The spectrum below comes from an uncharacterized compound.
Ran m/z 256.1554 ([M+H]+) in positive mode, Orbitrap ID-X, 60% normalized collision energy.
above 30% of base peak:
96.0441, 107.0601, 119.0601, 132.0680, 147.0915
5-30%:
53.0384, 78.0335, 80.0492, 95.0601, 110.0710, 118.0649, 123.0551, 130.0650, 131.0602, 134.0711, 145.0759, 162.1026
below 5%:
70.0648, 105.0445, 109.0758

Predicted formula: C14H17N5. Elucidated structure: Cc1cc(NC2CCN(c3ccccn3)C2)ncn1.
